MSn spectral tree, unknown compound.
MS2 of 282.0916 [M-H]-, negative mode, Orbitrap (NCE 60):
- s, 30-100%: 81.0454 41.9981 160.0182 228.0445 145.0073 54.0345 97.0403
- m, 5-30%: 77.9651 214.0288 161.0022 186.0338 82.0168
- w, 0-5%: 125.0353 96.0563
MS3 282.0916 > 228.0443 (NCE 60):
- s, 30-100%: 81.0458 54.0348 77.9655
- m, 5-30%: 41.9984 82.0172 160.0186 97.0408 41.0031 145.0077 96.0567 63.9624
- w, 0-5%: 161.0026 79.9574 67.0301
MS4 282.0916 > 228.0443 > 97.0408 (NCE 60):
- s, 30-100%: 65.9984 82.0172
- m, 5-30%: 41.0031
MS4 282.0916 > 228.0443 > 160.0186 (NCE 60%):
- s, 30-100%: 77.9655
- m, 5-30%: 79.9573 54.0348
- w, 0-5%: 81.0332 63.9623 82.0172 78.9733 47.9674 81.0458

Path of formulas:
C12H16N3O3S- -(C4H6)-> C8H10N3O3S- -(C4H4O)-> C4H6N3O2S-
Formula	C12H17N3O3S
Smiles	n1ccc(S(=O)(=O)NC(=O)C2CC=CCC2C)n1C
